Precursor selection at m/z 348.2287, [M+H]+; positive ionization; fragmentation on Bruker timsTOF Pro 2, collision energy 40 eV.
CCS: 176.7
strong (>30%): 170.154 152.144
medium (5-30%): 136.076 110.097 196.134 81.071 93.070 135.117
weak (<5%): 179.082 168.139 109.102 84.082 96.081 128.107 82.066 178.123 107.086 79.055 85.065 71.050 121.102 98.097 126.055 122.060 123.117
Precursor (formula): C19H30N3O3+. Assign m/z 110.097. C7H12N+. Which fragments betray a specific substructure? 84.082 = tetrahydropyridinium (piperidine type). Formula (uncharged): C19H29N3O3. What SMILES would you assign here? COc1ncccc1CCNC(=O)N1CCC(C2CCCCO2)CC1.
